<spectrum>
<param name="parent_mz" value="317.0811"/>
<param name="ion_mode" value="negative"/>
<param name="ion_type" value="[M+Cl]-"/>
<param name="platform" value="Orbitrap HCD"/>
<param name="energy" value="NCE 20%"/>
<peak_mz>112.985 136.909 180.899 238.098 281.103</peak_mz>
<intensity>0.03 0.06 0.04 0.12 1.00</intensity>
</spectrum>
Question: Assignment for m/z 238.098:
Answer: C14H12N3O-
Question: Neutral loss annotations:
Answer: ClH (hydrogen chloride) to 281.103
Question: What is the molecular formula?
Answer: C15H14N4O2
Question: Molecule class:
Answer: Indoles and derivatives / Indolines
Question: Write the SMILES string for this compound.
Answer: CC(=C1C(=O)Nc2ccc(NC(N)=O)cc21)c1ccc[nH]1
